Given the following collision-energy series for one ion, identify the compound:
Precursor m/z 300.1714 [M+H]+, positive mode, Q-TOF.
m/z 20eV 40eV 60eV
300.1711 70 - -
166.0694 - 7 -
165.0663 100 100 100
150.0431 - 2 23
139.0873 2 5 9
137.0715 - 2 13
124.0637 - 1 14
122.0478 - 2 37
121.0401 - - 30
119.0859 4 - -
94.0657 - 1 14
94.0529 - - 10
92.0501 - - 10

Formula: C17H21N3O2
Name: 1-(1,4-dimethyl-6-oxo-1,6-dihydropyridin-3-yl)-3-[2-(4-methylphenyl)ethyl]urea
Smiles: Cc1ccc(CCNC(=O)Nc2cn(C)c(=O)cc2C)cc1
